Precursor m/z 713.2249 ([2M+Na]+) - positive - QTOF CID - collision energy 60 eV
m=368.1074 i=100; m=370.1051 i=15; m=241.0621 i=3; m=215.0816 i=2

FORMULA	C14H23N3O3S2
FRAGMENTS	368.1074 C14H23N3NaO3S2+
NAME	1-[1-(ethanesulfonyl)piperidin-4-yl]-3-[(1R)-1-(thiophen-2-yl)ethyl]urea
SMILES	CCS(=O)(=O)N1CCC(NC(=O)NC(C)c2cccs2)CC1
